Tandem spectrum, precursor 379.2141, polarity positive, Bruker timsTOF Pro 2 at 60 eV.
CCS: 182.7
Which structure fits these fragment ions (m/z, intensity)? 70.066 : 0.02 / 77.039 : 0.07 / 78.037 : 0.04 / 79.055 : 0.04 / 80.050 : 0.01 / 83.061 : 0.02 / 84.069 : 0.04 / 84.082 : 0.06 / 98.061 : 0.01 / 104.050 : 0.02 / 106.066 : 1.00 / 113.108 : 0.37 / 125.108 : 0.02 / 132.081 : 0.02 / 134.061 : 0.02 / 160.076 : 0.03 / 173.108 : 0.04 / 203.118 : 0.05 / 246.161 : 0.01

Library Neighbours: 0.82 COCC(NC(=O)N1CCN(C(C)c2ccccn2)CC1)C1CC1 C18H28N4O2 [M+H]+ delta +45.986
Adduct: [M+H]+
Formula: C22H26N4O2
Diagnostic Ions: 77.039 = phenyl; 70.066 = pyrrolinium (proline/pyrrolidine immonium)
Name: 1-phenyl-3-{4-[3-(pyridin-4-yl)propanoyl]piperazin-1-yl}pyrrolidin-2-one
Smiles: O=C(CCc1ccncc1)N1CCN(C2CCN(c3ccccc3)C2=O)CC1
